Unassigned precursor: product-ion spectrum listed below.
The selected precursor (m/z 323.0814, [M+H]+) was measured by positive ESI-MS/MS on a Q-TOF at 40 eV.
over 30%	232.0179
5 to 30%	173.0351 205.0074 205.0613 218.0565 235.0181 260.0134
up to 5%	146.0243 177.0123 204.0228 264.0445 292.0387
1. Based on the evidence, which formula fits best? C13H14N4O4S
2. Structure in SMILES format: S(CC(=O)NC)c1nc2nc(C)cc(C(=O)OC)c2c(=O)[nH]1
3. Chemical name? methyl 7-methyl-2-{[(methylcarbamoyl)methyl]sulfanyl}-4-oxo-3H,4H-pyrido[2,3-d]pyrimidine-5-carboxylate
